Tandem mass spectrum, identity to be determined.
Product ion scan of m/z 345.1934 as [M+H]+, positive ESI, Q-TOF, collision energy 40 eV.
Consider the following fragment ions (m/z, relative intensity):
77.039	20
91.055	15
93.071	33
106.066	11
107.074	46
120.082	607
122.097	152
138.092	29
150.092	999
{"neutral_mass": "344.1848", "formula": "C18H24N4O3", "groups": "methoxy, tertiary amine, pyridine, pyrrolidine", "smiles": "n1nc(C)oc1C12COCC1CN(Cc1c(C)cc(C)nc1OC)C2"}
